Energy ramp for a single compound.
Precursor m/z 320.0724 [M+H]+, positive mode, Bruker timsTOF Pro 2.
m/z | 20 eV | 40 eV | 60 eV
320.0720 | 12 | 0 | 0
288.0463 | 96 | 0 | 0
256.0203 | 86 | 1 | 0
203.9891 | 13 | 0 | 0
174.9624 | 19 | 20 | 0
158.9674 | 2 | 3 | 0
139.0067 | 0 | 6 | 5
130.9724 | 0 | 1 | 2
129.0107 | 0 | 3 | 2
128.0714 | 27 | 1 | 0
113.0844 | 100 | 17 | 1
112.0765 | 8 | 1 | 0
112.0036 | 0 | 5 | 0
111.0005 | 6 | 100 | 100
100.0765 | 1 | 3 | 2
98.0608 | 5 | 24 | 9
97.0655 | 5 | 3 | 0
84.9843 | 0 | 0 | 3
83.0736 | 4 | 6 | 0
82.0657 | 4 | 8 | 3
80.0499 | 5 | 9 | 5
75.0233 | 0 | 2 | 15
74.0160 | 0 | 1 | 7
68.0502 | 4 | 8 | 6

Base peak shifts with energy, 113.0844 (C6H11NO+) first, then 111.0005 (C6H4Cl+) at the top of the ramp.
Q: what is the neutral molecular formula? C13H18ClNO4S. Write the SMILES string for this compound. COCC1CC(OC)CN1S(=O)(=O)c1cccc(Cl)c1.
